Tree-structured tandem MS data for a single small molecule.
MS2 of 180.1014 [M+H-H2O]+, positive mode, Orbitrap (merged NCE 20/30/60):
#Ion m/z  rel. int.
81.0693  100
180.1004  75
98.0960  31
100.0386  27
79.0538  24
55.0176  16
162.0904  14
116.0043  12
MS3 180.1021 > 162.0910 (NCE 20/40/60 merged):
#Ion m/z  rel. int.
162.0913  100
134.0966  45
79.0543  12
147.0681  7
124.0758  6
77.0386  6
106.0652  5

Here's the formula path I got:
C10H14NO2+ -(H2O)-> C10H12NO+
formula: C10H15NO3
smiles: CC(C)(C)c1cnc(CCC(=O)O)o1
